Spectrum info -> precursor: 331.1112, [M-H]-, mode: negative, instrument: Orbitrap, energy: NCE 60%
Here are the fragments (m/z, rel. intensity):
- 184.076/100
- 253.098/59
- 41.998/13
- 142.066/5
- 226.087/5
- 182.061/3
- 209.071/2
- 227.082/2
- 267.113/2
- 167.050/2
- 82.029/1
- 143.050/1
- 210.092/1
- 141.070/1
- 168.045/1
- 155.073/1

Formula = C17H20N2O3S
Smiles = Cc1[nH]c(=O)c(C(=O)NC(C)C[S+](C)[O-])cc1-c1ccccc1
